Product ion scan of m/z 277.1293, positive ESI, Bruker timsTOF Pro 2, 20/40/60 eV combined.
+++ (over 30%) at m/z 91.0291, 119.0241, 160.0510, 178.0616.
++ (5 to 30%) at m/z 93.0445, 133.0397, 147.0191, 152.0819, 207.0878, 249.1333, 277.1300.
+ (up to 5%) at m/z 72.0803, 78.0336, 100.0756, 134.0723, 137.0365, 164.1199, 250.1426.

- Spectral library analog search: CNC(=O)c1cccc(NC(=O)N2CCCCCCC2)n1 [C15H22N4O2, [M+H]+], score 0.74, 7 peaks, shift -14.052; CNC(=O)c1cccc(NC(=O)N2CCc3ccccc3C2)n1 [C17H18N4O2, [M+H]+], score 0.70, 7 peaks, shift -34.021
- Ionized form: [M+H-NH3]+
- Based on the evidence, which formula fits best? C13H19N5O3
- Precursor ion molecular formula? C13H17N4O3+
- Annotated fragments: 249.1333 C12H17N4O2+; 207.0878 C9H11N4O2+; 178.0616 C8H8N3O2+; 160.0510 C8H6N3O+; 147.0191 C7H3N2O2+; 119.0241 C6H3N2O+; 93.0445 C5H5N2+; 91.0291 C5H3N2+
- Please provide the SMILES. CNC(=O)c1cccc(NC(=O)NCC(C)(C)C(N)=O)n1
